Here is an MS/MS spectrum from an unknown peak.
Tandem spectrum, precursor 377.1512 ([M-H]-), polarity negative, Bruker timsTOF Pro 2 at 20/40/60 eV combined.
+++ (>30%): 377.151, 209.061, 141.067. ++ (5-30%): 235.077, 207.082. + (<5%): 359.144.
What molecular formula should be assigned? C22H22N2O4. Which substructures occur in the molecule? amide; benzene ring. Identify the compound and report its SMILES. Cc1c(-c2ccccc2)oc2c(C(=O)NCC(C)(C)C(N)=O)cccc2c1=O.
